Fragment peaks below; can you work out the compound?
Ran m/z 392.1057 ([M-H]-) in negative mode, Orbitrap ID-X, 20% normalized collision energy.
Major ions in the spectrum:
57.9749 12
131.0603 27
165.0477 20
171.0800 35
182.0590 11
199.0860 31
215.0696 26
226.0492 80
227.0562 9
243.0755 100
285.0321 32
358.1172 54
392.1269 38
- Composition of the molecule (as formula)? C21H19N3O3S
- Which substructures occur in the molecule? carboxylic acid, benzene ring, furan
- Molecular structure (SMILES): Cc1cc(C(=O)O)ccc1-c1ccc(C=NNC(=S)NCc2ccccc2)o1
